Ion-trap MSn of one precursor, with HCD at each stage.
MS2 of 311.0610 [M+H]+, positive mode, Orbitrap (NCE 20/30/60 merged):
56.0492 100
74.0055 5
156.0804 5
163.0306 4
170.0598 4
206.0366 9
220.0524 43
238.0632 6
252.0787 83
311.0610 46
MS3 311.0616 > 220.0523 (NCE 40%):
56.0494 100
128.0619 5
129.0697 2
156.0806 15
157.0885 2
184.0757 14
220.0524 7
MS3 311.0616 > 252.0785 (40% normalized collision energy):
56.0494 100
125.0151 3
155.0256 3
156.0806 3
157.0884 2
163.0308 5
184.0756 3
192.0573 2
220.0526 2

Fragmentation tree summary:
C14H16ClN2O2S+ -(C2H5NOS)-> C12H11ClNO+
C14H16ClN2O2S+ -(CHNS)-> C13H15ClNO2+
1. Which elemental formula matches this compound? C14H15ClN2O2S
2. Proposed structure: COC(=O)C1=C(C)N(C)C(=S)NC1c1ccccc1Cl
